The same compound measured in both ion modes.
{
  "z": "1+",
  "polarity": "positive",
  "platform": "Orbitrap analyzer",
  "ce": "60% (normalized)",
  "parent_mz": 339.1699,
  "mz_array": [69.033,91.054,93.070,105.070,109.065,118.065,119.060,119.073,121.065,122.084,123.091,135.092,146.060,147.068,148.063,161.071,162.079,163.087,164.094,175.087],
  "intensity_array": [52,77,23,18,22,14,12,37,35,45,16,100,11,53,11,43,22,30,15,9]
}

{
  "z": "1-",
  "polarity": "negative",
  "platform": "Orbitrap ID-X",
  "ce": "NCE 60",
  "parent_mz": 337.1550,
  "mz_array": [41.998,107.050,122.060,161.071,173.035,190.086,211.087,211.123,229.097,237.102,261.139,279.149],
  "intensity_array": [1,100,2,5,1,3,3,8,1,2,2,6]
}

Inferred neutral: 338.1626 from 339.1699 as [M+H]+, 338.1623 from 337.1550 as [M-H]-
formula: C20H22N2O3
fragments: from the [M-H]- precursor, 279.149 C18H19N2O-; 211.123 C14H15N2-; 161.071 C9H9N2O-; 107.050 C7H7O-
smiles: c1(OCC(=O)Nc2ccc(C)c(NC(=O)C3CC3)c2)ccccc1C
